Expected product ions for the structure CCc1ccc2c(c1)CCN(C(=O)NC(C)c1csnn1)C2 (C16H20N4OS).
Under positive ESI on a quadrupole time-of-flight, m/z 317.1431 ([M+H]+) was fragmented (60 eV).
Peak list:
91.0549 19 C7H7+
105.0703 41 C8H9+
115.0547 63 C9H7+
117.0703 38 C9H9+
128.0624 15 C10H8+
129.0701 14 C10H9+
142.0656 100 C10H8N+
158.0607 12 C10H8NO+
159.0683 25 C5H11N4S+
160.0758 18 C10H10NO+
170.0970 13 C12H12N+
